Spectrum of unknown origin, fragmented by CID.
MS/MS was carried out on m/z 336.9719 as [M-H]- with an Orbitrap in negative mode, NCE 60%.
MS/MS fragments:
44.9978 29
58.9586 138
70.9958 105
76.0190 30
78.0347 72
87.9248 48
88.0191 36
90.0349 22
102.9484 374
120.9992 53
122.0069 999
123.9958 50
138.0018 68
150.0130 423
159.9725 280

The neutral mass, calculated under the [M-H]- assumption, is 336.9719 + 1.0073 = 337.9792 Da.
53 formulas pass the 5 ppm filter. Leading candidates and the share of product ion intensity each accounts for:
C12H8ClN4O2PS -0.7 ppm, 79%
C11H4ClFN6O2S +0.8 ppm, 79%
C13H8Cl2N4OS -1.2 ppm, 78%
C10H4FN6O3PS +1.3 ppm, 79%
C8H5ClF2N6O3S -2.6 ppm, 79%
Coverage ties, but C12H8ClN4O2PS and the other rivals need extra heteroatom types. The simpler C13H8Cl2N4OS is right (-1.2 ppm; RDBE 11).
Fragment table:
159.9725 C6H4Cl2N-, loss of C7H3N3OS
150.0130 C6H4N3S-, loss of C7H3Cl2NO
123.9958 C6H3ClN-, loss of C7H4ClN3OS
88.0191 C6H2N-, loss of C7H5Cl2N3OS
Fragment-to-structure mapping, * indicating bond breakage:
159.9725 *Nc1ccc(Cl)c(Cl)c1
150.0130 *Nc1ccc2nnsc2c1
Solution: BTdCPU (C13H8Cl2N4OS), SMILES O=C(Nc1ccc(Cl)c(Cl)c1)Nc1ccc2nnsc2c1.
